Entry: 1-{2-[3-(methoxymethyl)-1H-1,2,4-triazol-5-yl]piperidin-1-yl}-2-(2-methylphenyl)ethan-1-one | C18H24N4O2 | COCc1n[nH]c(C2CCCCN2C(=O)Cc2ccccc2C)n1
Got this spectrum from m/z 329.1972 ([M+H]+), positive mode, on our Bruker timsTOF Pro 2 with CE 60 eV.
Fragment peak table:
m/z 77.040,15 <C6H5+> / 79.056,14 <C6H7+> / 82.041,50 <C3H4N3+> / 84.082,69 <C5H10N+> / 103.055,12 <C8H7+> / 105.071,100 <C8H9+> / 114.067,14 <C4H8N3O+> / 148.087,5 <C8H10N3+>
Collision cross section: 179.9
